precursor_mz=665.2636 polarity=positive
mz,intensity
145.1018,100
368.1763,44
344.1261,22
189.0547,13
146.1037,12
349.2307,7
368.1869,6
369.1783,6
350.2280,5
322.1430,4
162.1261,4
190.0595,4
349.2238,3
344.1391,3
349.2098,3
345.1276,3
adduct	[2M+Na]+
formula	C20H19NO3
fragments	344.1261 C20H19NNaO3+; 189.0547 C11H9O3+
rdbe	12
smiles	COc1ccc2oc(C)c(C(=O)N3c4ccccc4CC3C)c2c1
instrument	Bruker timsTOF Pro 2
collision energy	60 eV
ccs	256.5
